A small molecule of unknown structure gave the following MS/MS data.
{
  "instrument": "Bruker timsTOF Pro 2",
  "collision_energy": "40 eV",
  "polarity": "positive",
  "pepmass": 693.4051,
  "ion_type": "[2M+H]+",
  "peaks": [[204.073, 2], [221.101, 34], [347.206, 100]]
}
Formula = C16H25F3N4O
Smiles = C(F)(F)(F)C1CCn2c(CNC(=O)C(CC)CCCC)nnc2C1
